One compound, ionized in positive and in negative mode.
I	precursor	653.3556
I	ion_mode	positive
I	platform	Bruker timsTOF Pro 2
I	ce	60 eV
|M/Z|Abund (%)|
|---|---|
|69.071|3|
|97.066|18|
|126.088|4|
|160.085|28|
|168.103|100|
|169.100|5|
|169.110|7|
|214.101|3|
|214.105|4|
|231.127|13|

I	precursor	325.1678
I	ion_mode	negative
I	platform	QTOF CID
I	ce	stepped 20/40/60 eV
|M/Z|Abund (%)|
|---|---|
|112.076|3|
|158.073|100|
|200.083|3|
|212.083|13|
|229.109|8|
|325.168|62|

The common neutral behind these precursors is 326.1742 from 653.3556 as [2M+H]+; 326.1751 from 325.1678 as [M-H]-.
- Which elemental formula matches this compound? C18H22N4O2
- Peak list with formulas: from the [2M+H]+ precursor, 168.103 C9H14NO2+, 160.085 C9H10N3+, 97.066 C6H9O+, 69.071 C5H9+
- Predicted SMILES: O=C(CCNC(=O)C1CCCC1)Nc1cccc(-c2ccn[nH]2)c1
- Proposed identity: 3-(cyclopentylformamido)-N-[3-(1H-pyrazol-5-yl)phenyl]propanamide
